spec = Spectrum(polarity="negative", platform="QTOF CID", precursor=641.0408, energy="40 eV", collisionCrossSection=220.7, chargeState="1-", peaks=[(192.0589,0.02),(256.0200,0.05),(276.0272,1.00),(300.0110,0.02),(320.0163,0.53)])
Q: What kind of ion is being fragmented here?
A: [2M-H]-
Q: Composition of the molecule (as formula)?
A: C12H13ClFNO4S
Q: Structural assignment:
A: CC1CN(S(=O)(=O)c2c(F)cccc2Cl)CC1C(=O)O
Q: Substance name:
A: rac-(3R,4R)-1-(2-chloro-6-fluorobenzenesulfonyl)-4-methylpyrrolidine-3-carboxylic acid
